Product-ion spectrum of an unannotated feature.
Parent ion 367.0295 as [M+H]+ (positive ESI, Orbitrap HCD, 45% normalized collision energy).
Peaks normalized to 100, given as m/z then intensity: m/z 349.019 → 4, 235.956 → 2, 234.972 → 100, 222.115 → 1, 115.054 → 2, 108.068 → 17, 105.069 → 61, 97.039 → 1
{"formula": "C15H15IN2O", "smiles": "Cc1ccccc1CC(=O)Nc1ccc(I)c(C)n1", "name": "N-(5-iodo-6-methylpyridin-2-yl)-2-(2-methylphenyl)acetamide"}
